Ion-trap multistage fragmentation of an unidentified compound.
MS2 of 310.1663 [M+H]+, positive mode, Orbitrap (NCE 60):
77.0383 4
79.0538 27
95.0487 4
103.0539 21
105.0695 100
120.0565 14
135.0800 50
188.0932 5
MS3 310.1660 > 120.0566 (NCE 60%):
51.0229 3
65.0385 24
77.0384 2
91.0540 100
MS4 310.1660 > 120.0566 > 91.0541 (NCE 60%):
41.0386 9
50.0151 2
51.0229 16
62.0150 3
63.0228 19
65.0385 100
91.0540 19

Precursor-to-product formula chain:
C17H20N5O+ -(C9H12N5)-> C8H8O+ -(CHO)-> C7H7+
FORMULA	C17H19N5O
SMILES	n1(-c2cc(NCCc3ccccc3OC)ncn2)cc(C)cn1
